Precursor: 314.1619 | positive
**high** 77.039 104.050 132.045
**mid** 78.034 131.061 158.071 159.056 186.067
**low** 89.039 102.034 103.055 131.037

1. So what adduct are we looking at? [M+H]+
2. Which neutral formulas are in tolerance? C13H28FNO2S2 (+0.2 ppm), C16H19N5O2 (+2.4 ppm), C15H24ClN3O2 (-3.5 ppm), C11H19F4N5O (+6.5 ppm); 28 CHNOPSFCl formulas within 10 ppm
3. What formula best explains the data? C16H19N5O2
4. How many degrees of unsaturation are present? 10
5. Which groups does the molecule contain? amide; secondary amine; benzene ring; morpholine; pyrrolidine
6. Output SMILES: Cc1cc(-n2cncn2)ccc1C(=O)N1CCOC2CNCC21
7. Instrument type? Bruker timsTOF Pro 2
8. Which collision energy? 60 eV
9. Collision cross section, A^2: 178.4
